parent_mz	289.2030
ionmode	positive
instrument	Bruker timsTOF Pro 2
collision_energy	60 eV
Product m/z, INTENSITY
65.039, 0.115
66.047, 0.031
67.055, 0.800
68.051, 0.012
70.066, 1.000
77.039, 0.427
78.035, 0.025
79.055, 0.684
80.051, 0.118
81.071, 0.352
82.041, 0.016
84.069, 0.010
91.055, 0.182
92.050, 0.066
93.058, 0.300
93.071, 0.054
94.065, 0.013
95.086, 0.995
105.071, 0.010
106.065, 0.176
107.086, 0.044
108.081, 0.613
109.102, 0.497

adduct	[M+H]+
precursor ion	C16H25N4O+
formula	C16H24N4O
smiles	O=C(CC1CC2CCC1C2)NCc1cn(C2CCC2)nn1
name	2-{bicyclo[2.2.1]heptan-2-yl}-N-[(1-cyclobutyl-1H-1,2,3-triazol-4-yl)methyl]acetamide
